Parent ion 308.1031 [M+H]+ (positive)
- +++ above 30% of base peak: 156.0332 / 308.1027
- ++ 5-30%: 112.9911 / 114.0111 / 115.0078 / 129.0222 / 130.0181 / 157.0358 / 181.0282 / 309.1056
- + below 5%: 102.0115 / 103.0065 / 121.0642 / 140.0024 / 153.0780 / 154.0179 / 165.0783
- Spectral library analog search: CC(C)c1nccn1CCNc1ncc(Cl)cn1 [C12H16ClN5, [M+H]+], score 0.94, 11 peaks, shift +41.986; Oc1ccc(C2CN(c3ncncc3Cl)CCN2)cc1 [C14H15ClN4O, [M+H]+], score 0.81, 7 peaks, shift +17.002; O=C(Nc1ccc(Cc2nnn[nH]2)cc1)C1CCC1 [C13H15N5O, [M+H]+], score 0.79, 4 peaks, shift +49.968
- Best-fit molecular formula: C12H14ClN7O
- Determine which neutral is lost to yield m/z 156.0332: C6H8N4O
- Any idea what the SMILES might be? CN1CCn2c(CN(C)c3ncc(Cl)cn3)nnc2C1=O
- Instrument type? Bruker timsTOF Pro 2
- Energy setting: 20/40/60 eV combined
- Collision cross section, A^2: 169.6
